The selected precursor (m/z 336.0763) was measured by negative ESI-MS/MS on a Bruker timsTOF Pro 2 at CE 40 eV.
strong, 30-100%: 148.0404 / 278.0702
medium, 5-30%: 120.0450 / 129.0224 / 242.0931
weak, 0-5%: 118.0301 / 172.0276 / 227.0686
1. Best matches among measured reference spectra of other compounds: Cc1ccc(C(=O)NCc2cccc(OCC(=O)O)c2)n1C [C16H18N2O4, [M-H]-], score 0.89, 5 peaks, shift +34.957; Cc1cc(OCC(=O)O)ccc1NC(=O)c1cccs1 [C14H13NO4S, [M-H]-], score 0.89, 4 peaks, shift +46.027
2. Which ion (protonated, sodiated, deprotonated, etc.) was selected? [M-H]-
3. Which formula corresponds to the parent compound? C15H16ClN3O4
4. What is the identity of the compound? 2-(3-{[(4-chloro-1,5-dimethyl-1H-pyrazol-3-yl)formamido]methyl}phenoxy)acetic acid
5. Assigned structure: Cc1c(Cl)c(C(=O)NCc2cccc(OCC(=O)O)c2)nn1C
